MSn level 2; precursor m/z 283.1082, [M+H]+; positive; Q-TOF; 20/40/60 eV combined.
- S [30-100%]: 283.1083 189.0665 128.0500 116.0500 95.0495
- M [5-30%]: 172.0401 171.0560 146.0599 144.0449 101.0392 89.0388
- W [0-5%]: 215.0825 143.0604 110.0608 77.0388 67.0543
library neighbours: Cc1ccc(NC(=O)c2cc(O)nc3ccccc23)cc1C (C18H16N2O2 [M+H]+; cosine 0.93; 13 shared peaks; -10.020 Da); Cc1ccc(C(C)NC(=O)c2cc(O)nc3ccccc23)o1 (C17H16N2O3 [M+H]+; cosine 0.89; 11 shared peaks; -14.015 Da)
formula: C16H14N2O3
fragments: 189.0665 C10H9N2O2+; 128.0500 C9H6N+; 95.0495 C6H7O+
diagnostic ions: 77.0388 = phenyl
groups: amide; benzene ring; pyridine; furan
name: N-[1-(furan-2-yl)ethyl]-2-hydroxyquinoline-4-carboxamide
smiles: c1ccc2c(C(=O)NC(C)c3ccco3)cc(O)nc2c1
